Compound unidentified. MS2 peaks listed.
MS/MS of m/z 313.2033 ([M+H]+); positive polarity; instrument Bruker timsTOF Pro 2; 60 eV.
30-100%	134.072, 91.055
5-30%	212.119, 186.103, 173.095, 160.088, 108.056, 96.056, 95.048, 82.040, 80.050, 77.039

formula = C18H24N4O
smiles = CC(C)CC(=O)NC1CCc2nnc(Cc3ccccc3)n2C1
name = N-{3-benzyl-5H,6H,7H,8H-[1,2,4]triazolo[4,3-a]pyridin-6-yl}-3-methylbutanamide
